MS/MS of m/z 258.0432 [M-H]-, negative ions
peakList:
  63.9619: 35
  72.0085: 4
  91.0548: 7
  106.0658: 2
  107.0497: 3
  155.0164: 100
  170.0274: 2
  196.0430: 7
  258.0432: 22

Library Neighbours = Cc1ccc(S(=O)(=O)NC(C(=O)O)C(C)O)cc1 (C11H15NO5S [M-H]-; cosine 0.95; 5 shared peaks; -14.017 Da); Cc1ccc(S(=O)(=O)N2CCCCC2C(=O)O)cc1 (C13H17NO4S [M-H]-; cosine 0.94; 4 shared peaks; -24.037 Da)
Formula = C10H13NO5S
Precursor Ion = C10H12NO5S-
Fragments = 155.0164 C7H7O2S-; 91.0548 C7H7-; 63.9619 O2S-
Smiles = c1(S(=O)(=O)NC(CO)C(=O)O)cccc(C)c1
Instrument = Orbitrap ID-X
Collision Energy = NCE 20/30/60 merged
